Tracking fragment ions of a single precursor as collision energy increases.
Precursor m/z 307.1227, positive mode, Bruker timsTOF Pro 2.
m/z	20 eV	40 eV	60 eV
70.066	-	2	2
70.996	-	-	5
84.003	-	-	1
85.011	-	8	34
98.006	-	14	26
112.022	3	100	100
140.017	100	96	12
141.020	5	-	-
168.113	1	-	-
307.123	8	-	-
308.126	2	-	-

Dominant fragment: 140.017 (C6H6NOS+) at low energy, 112.022 (C5H6NS+) at high energy.
{"adduct": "[M+H]+", "fragments": "140.017 C6H6NOS+; 112.022 C5H6NS+; 98.006 C4H4NS+", "formula": "C14H18N4O2S", "smiles": "CCc1nc(C2CCCN2C(=O)CCc2cscn2)no1"}
